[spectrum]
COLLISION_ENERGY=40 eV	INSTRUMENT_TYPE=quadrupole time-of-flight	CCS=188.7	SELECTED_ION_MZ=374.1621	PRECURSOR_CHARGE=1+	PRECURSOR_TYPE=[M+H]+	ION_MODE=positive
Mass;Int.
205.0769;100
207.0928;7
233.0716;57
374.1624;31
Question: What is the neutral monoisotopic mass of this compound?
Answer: 373.1539
Question: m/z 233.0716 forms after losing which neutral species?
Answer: C6H11N3O
Question: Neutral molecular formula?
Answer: C21H19N5O2
Question: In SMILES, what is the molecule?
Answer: c1(C(=O)N2CCN3C(=O)NCC3C2)cc(-c2cccnc2)nc2ccccc12
